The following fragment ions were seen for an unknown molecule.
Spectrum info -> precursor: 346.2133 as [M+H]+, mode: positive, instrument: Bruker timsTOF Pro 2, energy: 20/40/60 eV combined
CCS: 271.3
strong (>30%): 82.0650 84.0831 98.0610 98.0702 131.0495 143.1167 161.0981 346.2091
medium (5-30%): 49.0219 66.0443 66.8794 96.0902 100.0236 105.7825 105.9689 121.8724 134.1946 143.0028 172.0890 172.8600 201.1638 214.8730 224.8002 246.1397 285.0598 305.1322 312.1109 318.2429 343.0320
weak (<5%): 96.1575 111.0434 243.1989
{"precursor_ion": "C19H28N3O3+", "diagnostic_ions": "84.0831 = tetrahydropyridinium (piperidine type)", "formula": "C19H27N3O3", "smiles": "COc1cccc(C2CC(NC(=O)N3CCC(NC(C)=O)CC3)C2)c1"}
